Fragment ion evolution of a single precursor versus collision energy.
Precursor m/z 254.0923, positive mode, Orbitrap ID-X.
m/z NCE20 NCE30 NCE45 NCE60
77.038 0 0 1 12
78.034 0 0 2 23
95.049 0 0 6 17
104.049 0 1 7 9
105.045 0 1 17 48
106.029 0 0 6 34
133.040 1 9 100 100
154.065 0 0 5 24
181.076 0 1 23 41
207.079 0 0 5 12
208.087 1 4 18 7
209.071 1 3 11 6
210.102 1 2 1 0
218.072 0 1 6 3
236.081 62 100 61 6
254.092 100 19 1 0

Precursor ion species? [M+H]+
Exercise: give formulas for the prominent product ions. 236.081 C14H10N3O+; 208.087 C13H10N3+; 207.079 C13H9N3+; 78.034 C5H4N+; 77.038 C6H5+
Assigned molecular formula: C14H11N3O2
Top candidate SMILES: c1ccccc1-n1cc(-c2c[nH]cc2C(=O)O)cn1
